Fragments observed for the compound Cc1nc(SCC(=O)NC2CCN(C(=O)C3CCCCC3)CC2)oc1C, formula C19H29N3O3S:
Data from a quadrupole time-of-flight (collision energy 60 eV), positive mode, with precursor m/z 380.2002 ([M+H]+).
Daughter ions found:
       m/e  Abundance      label
--------------------------------
   67.0420          2     C4H5N+
   70.0654          2     C4H8N+
   82.0650         56     C5H8N+
   83.0854        100     C6H11+
   84.0807         58    C5H10N+
   98.0602         12    C5H8NO+
  100.0220         25    C4H6NS+
  101.1076          4   C5H13N2+
  110.0605          3    C6H8NO+
  128.0168         40   C5H6NOS+
  141.1026          6  C7H13N2O+
  142.0324         78   C6H8NOS+
  170.0272         62  C7H8NO2S+
  172.0230          3
  173.0734          5 C7H13N2OS+
  187.0539          3 C7H11N2O2S+
Ion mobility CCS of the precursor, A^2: 191.6
